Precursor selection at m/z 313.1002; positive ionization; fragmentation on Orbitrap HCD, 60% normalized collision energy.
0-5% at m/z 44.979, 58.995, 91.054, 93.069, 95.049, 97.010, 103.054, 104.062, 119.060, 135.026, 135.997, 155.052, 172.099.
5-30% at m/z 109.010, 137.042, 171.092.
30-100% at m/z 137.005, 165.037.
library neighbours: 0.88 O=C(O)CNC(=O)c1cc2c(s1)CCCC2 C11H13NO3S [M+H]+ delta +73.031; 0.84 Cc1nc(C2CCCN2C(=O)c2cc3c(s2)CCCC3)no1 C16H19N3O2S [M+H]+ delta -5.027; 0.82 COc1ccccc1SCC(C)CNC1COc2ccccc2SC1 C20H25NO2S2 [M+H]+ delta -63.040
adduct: [M+H]+
neutral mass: 312.0932
formula: C17H16N2O2S
fragments: 165.037 C9H9OS+, 137.005 C7H5OS+, 109.010 C6H5S+
groups: amide, lactam, thioether, benzene ring
smiles: O=C(c1ccc(SCC)cc1)N1CC(=O)Nc2ccccc21
